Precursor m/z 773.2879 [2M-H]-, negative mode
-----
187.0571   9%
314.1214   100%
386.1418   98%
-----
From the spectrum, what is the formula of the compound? C21H22FNO5
MS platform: Bruker timsTOF Pro 2
Which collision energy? 20/40/60 eV combined
Collision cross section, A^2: 276.0
